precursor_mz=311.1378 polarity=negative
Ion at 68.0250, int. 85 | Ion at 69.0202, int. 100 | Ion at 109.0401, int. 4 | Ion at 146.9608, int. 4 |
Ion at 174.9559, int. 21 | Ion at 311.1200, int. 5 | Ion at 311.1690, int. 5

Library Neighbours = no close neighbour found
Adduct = [M-H]-
Formula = C14H16N8O
Groups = amide; benzene ring
Smiles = O=C(CCCn1cnnn1)Nc1ccc(Cn2cncn2)cc1
Instrument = Orbitrap ID-X
Collision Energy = NCE 30%
